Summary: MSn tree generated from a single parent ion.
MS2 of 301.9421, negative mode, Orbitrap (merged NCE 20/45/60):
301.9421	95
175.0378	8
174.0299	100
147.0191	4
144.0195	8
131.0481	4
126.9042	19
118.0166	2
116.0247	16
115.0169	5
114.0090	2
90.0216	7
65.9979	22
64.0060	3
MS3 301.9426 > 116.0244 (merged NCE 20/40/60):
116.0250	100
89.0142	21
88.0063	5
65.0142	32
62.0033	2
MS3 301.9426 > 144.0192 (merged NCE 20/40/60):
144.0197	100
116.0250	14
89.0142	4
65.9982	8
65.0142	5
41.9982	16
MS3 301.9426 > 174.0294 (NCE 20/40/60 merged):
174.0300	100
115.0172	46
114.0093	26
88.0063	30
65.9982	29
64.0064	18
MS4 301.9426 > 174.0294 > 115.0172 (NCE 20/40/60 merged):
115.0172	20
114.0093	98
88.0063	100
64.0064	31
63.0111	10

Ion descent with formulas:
C8H5IN3O2- -(C2H3IO2)-> C6H2N3-
Ion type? [M-H]-
Suggest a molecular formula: C8H6IN3O2
SMILES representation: COC(=O)c1cnc2n[nH]c(I)c2c1
Identified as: METHYL 3-IODO-1H-PYRAZOLO[3,4-B]PYRIDINE-5-CARBOXYLATE
